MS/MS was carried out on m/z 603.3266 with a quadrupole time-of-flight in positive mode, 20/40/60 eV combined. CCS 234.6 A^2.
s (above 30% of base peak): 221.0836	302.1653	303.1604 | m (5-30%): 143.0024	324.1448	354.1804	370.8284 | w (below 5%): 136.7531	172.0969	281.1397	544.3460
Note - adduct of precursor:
[2M+H]+
Theoretical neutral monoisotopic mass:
301.1590
Identify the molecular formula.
C17H20FN3O
